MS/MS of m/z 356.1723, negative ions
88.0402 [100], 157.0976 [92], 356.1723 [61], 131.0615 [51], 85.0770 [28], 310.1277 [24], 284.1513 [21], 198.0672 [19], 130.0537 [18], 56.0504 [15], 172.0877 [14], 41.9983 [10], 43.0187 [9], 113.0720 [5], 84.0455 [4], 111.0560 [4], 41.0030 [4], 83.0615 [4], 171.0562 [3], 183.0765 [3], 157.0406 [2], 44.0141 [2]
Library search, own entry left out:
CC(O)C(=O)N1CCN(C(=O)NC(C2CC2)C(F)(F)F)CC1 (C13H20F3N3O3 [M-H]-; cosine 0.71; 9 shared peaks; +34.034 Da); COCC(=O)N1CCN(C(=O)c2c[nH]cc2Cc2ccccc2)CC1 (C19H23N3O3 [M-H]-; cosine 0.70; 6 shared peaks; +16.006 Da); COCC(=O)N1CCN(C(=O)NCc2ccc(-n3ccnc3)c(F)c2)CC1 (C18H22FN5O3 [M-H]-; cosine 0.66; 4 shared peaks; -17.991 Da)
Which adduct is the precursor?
[M-H]-
Candidate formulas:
C16H25F2N5S (-0.8 ppm), C18H23N5O3 (-1.4 ppm), C11H28FN7OS2 (+4.2 ppm); 23 CHNOPSFCl formulas within 5 ppm
What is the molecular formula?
C18H23N5O3
SMILES:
C1CN(C(=O)C(C)O)CCN1C(=O)Nc1ccccc1-n1ccc(C)n1
MS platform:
Orbitrap ID-X, MSn scans merged into one pseudo-MS2
CE:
NCE 20/30/40/60 merged
